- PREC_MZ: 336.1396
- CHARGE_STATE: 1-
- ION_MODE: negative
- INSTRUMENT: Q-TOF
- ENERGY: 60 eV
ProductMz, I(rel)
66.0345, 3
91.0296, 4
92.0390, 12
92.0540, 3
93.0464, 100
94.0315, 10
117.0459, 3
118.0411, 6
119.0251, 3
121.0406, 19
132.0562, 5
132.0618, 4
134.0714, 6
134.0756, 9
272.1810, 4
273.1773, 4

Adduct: [M-H]-. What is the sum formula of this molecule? C16H23N3O3S. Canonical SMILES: NS(=O)(=O)c1cc(C(=O)N2CCC(CC3CCCC3)C2)ccn1.
